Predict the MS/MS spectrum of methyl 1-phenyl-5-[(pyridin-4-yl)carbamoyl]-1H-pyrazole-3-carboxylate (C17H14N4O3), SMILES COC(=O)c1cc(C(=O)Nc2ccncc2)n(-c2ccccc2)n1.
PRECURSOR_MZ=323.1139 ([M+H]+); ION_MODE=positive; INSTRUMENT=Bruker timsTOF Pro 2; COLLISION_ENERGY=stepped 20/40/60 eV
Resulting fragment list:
mz,intensity,formula
77.039,10,C6H5+
96.045,49,
104.026,8,
116.050,13,
121.040,11,C6H5N2O+
142.053,11,C9H6N2+
157.077,7,C10H9N2+
171.056,9,C10H7N2O+
197.035,29,C11H5N2O2+
229.061,56,C12H9N2O3+
291.088,39,C16H11N4O2+
323.114,100,C17H15N4O3+
